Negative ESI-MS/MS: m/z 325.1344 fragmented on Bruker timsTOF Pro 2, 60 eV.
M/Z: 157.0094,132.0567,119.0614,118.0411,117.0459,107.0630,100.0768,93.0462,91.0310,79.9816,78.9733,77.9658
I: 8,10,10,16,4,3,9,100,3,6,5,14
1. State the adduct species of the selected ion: [M-H]-
2. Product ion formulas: 157.0094 C5H5N2O2S-; 119.0614 C7H7N2-; 100.0768 C5H10NO-; 93.0462 C5H5N2-; 77.9658 NO2S-
3. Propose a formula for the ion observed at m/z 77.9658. NO2S-
4. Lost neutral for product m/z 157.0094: C9H16N2O
5. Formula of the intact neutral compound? C14H22N4O3S
6. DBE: 6
7. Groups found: amide; aniline nitrogen; sulfonamide; pyridine; piperazine
8. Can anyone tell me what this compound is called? 2-[4-(2,2-dimethylpropanoyl)piperazin-1-yl]pyridine-3-sulfonamide
9. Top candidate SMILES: CC(C)(C)C(=O)N1CCN(c2ncccc2S(N)(=O)=O)CC1
